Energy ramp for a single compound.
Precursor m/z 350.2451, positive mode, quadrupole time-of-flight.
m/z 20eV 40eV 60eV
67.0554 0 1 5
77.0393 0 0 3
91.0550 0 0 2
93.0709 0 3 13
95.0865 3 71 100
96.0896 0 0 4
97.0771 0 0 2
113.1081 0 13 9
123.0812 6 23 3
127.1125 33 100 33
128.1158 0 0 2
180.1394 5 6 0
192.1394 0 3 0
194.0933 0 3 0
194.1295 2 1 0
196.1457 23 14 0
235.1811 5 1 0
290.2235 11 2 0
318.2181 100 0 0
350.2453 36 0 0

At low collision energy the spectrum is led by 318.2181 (C18H28N3O2+); at high energy, 95.0865 (C7H11+) takes over.
- Which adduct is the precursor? [M+H]+
- Anyone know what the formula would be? C19H31N3O3
- Predicted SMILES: COC1(C(=O)N2CCCN(Cc3cc(C)on3)CC2)CCCCCC1
